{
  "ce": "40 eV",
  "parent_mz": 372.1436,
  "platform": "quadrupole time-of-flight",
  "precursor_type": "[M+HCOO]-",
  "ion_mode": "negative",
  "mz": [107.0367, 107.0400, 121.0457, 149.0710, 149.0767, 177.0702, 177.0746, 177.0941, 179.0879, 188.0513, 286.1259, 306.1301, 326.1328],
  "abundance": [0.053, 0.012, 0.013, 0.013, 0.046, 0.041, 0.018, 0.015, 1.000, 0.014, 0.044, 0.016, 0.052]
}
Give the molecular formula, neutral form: C17H20F3NO2. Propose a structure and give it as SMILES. O=C(NCC1(c2cccc(F)c2)CCOCC1)C1CC1C(F)F. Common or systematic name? (1S,2S)-2-(difluoromethyl)-N-{[4-(3-fluorophenyl)oxan-4-yl]methyl}cyclopropane-1-carboxamide.
